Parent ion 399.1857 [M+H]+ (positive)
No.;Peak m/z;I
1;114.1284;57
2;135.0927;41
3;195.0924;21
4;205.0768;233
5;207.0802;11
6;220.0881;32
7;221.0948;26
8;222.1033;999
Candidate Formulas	C16H29F3N4S2 (-0.4 ppm), C21H26N4O2S (+2.0 ppm), C14H28F5N2O3P (+6.7 ppm), C18H36ClO3PS (-6.8 ppm), C19H25F3N4S (+8.1 ppm); 102 CHNOPSFCl formulas within 10 ppm
Formula	C21H26N4O2S
Precursor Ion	C21H27N4O2S+
Smiles	N(c1ccccc1CN(C)C1CCCCC1)S(=O)(=O)c1c[nH]c2ncccc12
Instrument	Bruker timsTOF Pro 2
Collision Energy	40 eV
Ccs	191.0
